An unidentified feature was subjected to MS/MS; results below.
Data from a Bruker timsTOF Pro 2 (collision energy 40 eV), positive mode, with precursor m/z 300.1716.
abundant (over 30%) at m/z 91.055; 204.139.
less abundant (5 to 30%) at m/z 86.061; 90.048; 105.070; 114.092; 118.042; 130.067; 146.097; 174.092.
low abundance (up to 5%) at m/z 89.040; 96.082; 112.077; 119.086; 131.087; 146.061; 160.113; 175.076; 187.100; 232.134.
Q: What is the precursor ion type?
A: [M+H]+
Q: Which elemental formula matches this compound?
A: C17H21N3O2
Q: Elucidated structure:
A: CC1CN(C(=O)c2ccc(Cn3ccnc3)cc2)CC(C)O1
Q: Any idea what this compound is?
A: 4-{4-[(1H-imidazol-1-yl)methyl]benzoyl}-2,6-dimethylmorpholine
